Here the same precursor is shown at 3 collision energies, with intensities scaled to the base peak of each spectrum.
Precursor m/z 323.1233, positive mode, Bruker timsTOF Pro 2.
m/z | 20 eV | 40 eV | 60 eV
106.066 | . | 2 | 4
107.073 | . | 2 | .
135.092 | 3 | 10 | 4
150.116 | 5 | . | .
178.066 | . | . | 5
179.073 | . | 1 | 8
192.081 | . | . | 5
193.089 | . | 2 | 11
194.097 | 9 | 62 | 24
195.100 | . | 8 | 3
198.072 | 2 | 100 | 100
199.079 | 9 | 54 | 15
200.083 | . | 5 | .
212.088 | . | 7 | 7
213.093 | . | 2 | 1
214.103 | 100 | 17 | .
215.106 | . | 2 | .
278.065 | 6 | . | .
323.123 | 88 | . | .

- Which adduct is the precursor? [M+H]+
- Formula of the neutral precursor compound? C16H19FN2O2S
- Candidate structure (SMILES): Cc1ccc(S(=O)(=O)Nc2ccccc2CN(C)C)c(F)c1
